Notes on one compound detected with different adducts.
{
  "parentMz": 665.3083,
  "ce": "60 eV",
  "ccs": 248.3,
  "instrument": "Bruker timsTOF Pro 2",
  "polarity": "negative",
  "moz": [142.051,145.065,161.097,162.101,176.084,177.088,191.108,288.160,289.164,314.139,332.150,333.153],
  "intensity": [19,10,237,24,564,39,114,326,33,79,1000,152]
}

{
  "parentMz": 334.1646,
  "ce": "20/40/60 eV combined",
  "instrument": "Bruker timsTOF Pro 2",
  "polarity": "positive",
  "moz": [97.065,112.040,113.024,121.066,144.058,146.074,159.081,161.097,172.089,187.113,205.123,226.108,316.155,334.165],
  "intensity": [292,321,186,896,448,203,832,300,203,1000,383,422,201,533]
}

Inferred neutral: 333.1578 from 665.3083 as [2M-H]-; 333.1573 from 334.1646 as [M+H]+
Question: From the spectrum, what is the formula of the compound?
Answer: C18H23NO5
Question: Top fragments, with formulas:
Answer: from the [M+H]+ precursor, 226.108 C11H16NO4+, 187.113 C13H15O+, 159.081 C11H11O+, 144.058 C10H8O+, 121.066 C8H9O+
Question: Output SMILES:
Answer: COc1ccc(C2(CNC(=O)C3CC3C(=O)O)CCOCC2)cc1
